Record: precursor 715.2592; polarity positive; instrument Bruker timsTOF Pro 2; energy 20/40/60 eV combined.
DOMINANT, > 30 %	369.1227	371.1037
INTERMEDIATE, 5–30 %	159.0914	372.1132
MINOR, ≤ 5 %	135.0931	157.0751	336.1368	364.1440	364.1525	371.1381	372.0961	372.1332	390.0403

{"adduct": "[2M+Na]+", "formula": "C18H22N2O3S", "smiles": "CC(c1ccccn1)N(C)S(=O)(=O)c1cccc2c1OC(C)(C)C2"}
